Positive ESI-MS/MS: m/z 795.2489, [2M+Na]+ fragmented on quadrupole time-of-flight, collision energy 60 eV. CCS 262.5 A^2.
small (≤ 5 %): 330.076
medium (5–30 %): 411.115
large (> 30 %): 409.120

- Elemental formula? C20H22N2O4S
- Looking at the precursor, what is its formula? C40H44N4NaO8S2+
- RDBE: 11
- Can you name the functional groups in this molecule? amide, sulfone, benzene ring
- Connectivity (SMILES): CCS(=O)(=O)c1ccccc1C(=O)Nc1cc(C(=O)NC2CC2)ccc1C
- State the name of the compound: N-cyclopropyl-3-[2-(ethanesulfonyl)benzamido]-4-methylbenzamide
